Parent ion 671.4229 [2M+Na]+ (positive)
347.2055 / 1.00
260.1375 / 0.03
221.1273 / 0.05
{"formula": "C16H28N4O3", "smiles": "CC(C)Cc1noc(CN2CCCC(O)(CC(=O)N(C)C)C2)n1", "name": "2-(3-hydroxy-1-{[3-(2-methylpropyl)-1,2,4-oxadiazol-5-yl]methyl}piperidin-3-yl)-N,N-dimethylacetamide", "instrument": "Bruker timsTOF Pro 2", "collision_energy": "40 eV", "ccs": "252.8"}
